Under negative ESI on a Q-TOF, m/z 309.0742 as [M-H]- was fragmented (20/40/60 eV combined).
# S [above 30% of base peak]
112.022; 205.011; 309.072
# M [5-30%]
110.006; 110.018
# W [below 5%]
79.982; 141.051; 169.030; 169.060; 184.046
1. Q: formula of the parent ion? C14H17N2O2S2-
2. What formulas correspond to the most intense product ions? 205.011 C6H9N2O2S2-, 112.022 C5H6NS-, 110.018 C6H6S-, 110.006 C5H4NS-
3. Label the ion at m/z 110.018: C6H6S-
4. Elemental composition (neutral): C14H18N2O2S2
5. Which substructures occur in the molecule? sulfonamide; benzene ring; thiazole
6. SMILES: Cc1cnc(CCNS(=O)(=O)Cc2ccccc2C)s1
